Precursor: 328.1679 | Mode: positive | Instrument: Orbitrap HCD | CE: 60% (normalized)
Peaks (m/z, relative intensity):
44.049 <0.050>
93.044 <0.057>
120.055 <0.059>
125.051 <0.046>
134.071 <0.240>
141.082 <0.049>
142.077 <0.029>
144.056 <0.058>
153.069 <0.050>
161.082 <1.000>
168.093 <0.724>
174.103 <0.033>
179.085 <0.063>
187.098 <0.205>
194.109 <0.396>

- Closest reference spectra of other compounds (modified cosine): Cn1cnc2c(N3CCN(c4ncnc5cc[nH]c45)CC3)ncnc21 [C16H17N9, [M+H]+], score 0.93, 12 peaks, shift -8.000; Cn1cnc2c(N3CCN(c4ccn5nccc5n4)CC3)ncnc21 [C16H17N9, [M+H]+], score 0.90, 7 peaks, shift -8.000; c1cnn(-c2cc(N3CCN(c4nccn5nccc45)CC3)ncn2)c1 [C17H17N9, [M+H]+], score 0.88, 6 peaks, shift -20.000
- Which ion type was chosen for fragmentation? [M+H]+
- Which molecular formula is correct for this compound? C16H18FN7
- Which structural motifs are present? piperazine, pyrimidine, aryl fluoride
- Structure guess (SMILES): CCc1ncnc(N2CCN(c3ncnc4cc[nH]c34)CC2)c1F
